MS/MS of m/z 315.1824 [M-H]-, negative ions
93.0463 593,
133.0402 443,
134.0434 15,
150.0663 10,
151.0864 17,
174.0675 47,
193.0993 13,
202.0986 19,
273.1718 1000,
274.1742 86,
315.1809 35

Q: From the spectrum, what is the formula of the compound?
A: C17H24N4O2
Q: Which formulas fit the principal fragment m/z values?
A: 273.1718 C15H21N4O-; 174.0675 C9H8N3O-; 133.0402 C7H5N2O-; 93.0463 C5H5N2-
Q: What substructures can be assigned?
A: amide, tertiary amine, pyridine, pyrrolidine
Q: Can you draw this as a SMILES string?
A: CC(=O)N1CCCC1C1CCCN1CC(=O)Nc1cccnc1
Q: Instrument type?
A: Bruker timsTOF Pro 2
Q: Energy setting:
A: 40 eV
Q: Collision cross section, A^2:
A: 178.3
